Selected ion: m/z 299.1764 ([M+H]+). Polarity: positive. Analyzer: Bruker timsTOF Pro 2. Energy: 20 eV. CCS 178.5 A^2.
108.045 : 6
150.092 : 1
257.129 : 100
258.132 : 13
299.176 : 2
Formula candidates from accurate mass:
C11H22N8S (+1.0 ppm), C18H22N2O2 (+3.3 ppm), C12H24F2N2O4 (-4.3 ppm), C13H28FO4P (-6.0 ppm), C13H23ClN6 (+6.2 ppm); 23 CHNOPSFCl formulas within 10 ppm
Formula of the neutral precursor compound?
C18H22N2O2
Structure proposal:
c1cc(C)ccc1CC(=O)NCc1ccc(OC(C)C)nc1
